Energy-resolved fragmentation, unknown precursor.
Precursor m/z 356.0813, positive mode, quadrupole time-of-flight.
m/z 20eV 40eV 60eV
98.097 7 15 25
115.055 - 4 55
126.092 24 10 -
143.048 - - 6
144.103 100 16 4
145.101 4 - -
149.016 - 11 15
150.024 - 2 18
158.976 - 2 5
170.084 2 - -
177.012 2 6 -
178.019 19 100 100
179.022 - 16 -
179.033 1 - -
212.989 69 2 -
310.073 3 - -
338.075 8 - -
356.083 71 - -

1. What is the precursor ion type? [M+H]+
2. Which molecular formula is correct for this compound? C17H19Cl2NO3
3. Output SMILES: c1c(Cl)ccc(C2CC2C(=O)N2CC(C(=O)O)CCC2C)c1Cl
